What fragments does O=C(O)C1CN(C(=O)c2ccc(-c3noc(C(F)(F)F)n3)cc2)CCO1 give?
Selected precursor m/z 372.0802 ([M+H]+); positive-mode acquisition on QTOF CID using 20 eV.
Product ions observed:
Mass	relative abundance
86.060	9
241.022	100
326.075	19
372.081	36
